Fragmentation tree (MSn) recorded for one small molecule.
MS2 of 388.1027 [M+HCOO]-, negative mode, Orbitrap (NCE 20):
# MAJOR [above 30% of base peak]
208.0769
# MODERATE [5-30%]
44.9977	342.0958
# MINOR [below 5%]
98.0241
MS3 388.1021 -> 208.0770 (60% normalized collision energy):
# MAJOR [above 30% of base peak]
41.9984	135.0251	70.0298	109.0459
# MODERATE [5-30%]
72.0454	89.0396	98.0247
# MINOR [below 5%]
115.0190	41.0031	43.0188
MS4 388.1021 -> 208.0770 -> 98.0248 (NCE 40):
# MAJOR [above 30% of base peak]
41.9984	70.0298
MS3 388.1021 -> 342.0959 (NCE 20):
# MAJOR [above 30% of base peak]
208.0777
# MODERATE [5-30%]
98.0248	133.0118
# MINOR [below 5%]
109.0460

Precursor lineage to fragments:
C20H19FNO4S- -(CH2O2)-> C19H17FNO2S-
Provide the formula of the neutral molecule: C19H18FNO2S
SMILES: CC(O)(CNC(=O)Cc1ccc(F)cc1)c1cc2ccccc2s1
